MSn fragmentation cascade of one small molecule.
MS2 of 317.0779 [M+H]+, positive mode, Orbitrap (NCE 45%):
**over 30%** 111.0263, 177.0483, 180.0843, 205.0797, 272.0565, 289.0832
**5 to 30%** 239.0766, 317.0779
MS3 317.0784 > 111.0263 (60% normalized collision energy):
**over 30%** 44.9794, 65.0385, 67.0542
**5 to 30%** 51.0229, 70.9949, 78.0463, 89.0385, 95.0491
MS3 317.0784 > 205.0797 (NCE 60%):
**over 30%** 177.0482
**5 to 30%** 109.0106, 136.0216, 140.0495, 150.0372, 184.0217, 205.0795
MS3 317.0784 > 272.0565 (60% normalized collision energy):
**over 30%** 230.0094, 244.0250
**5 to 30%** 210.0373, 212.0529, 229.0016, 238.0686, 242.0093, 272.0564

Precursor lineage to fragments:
C16H17N2OS2+ -(C10H10N2OS)-> C6H7S+
C16H17N2OS2+ -(C5H4OS)-> C11H13N2S+
C16H17N2OS2+ -(CH3NO)-> C15H14NS2+
Question: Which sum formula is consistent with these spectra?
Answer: C16H16N2OS2
Question: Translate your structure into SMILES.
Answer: CC1N=C(c2cccs2)c2c(sc3c2CCCC3)NC1=O
